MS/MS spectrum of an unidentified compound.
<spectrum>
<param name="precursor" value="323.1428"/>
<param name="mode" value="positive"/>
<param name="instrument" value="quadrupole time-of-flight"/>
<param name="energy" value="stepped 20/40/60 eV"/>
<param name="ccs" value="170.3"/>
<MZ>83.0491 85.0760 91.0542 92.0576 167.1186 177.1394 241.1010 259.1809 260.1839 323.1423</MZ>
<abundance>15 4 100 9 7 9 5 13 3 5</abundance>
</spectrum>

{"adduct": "[M+H]+", "precursor_ion": "C16H23N2O3S+", "formula": "C16H22N2O3S", "rdbe": "7", "smiles": "C(=O)(C1CC1C)N1CCN(S(=O)(=O)Cc2ccccc2)CC1"}
